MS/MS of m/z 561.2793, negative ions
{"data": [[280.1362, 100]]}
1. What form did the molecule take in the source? [2M-H]-
2. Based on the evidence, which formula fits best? C15H20FNO3
3. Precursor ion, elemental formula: C30H39F2N2O6-
4. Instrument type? Bruker timsTOF Pro 2
5. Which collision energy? 20 eV
6. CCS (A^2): 233.2
